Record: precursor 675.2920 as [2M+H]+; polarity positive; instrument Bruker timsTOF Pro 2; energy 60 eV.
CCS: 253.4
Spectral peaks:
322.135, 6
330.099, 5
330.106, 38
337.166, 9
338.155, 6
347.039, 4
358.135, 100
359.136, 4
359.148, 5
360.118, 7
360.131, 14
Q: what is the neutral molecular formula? C19H19N3O3
Precursor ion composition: C38H39N6O6+
